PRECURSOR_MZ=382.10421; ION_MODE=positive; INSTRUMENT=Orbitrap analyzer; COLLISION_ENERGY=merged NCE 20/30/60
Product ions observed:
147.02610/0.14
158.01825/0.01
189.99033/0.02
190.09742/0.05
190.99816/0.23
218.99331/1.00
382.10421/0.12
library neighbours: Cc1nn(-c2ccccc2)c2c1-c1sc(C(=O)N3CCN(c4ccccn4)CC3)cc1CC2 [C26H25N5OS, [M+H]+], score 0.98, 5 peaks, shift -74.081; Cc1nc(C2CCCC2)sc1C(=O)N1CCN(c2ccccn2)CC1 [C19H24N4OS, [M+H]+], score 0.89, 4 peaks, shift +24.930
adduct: [M+H]+
neutral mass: 381.0970
formula: C20H19N3OS2
smiles: O=C(c1cc2c(s1)-c1ccsc1CC2)N1CCN(c2ccccn2)CC1
